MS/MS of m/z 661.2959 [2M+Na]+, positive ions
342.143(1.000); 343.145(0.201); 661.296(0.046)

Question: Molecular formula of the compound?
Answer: C16H21N3O4
Question: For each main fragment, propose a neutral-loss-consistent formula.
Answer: 342.143 C16H21N3NaO4+
Question: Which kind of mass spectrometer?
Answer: Bruker timsTOF Pro 2
Question: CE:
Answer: 20 eV
Question: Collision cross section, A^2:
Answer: 255.2
